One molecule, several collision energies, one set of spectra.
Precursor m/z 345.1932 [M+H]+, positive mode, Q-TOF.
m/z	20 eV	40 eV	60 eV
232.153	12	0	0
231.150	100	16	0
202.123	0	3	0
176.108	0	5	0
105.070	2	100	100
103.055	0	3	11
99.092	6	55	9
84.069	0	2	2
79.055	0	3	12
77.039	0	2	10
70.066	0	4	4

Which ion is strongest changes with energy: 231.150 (C14H19N2O+) at the low end, 105.070 (C8H9+) at the high end.
{"fragments": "231.150 C14H19N2O+; 105.070 C8H9+; 103.055 C8H7+; 99.092 C5H11N2+; 79.055 C6H7+", "formula": "C18H24N4O3", "smiles": "C1CN(C(=O)C(C)c2ccccc2)CCN1Cc1nc(COC)no1"}
